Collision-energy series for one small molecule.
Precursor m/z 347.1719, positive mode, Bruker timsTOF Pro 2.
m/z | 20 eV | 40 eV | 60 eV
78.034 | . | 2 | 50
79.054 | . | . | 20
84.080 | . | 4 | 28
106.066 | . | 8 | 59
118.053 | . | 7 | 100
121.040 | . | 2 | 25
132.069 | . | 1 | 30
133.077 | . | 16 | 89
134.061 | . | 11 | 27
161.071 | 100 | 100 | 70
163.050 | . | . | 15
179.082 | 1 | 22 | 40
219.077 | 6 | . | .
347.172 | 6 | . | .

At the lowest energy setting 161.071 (C9H9N2O+) is the base peak; at the highest, 118.053 (C7H6N2+) is.
1. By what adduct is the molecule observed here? [M+H]+
2. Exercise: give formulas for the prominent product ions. 179.082 C9H11N2O2+, 163.050 C8H7N2O2+, 161.071 C9H9N2O+, 134.061 C8H8NO+, 133.077 C8H9N2+, 132.069 C8H8N2+, 121.040 C6H5N2O+, 118.053 C7H6N2+
3. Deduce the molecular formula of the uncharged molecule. C17H22N4O4
4. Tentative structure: O=C(COC(=O)c1ccc(NC2CC2)nc1)NC1CCCCNC1=O
